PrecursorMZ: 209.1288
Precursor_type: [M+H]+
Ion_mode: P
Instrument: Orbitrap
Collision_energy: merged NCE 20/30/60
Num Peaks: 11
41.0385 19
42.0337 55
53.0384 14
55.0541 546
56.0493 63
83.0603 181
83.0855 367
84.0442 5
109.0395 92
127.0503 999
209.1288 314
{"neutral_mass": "208.1212", "precursor_ion": "C11H17N2O2+", "fragments": "127.0503 C5H7N2O2+, 109.0395 C5H5N2O+, 83.0855 C6H11+, 83.0603 C4H7N2+, 55.0541 C4H7+", "formula": "C11H16N2O2", "smiles": "Cc1c(C(=O)O)cnn1C1CCCCC1", "name": "1-cyclohexyl-5-methyl-1H-pyrazole-4-carboxylic acid"}
